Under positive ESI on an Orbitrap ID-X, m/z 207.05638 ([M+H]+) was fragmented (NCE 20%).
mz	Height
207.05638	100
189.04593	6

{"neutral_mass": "206.0492", "formula": "C10H7FN2O2", "fragments": "189.04593 C10H6FN2O+", "neutral_losses": "H2O (water) to 189.04593", "name": "5-(4-fluorophenyl)-1H-pyrazole-3-carboxylic acid", "smiles": "O=C(O)c1cc(-c2ccc(F)cc2)n[nH]1"}
